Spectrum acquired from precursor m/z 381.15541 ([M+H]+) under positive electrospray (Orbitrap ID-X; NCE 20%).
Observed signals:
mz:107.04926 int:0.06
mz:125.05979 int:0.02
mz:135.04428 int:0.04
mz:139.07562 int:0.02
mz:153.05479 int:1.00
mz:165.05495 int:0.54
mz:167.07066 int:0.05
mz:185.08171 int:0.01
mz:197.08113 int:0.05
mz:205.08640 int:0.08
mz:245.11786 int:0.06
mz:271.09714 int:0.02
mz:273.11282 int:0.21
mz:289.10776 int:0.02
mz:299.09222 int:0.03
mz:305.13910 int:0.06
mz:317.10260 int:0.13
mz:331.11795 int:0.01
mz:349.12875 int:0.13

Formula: C19H24O8
Name: methyl 2-(4,5-dihydroxy-6-methoxy-3,6-dimethyl-2-oxocyclohex-3-en-1-yl)oxy-4-hydroxy-3,6-dimethylbenzoate
Smiles: OC1=C(C)C(=O)C(Oc2c(C)c(O)cc(C)c2C(=O)OC)C(C)(OC)C1O
